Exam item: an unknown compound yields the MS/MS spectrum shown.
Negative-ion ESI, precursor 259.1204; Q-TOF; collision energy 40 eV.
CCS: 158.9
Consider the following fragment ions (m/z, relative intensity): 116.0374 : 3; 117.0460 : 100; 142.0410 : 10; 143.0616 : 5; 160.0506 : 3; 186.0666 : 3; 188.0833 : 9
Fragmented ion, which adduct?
[M-H]-
Anyone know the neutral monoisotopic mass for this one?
260.1273
Write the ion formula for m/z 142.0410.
C8H4N3-
Write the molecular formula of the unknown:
C13H16N4O2
Detected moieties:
amide; benzene ring; pyrazole
In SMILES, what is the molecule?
CCNC(=O)C(C)NC(=O)c1cccc2cn[nH]c12
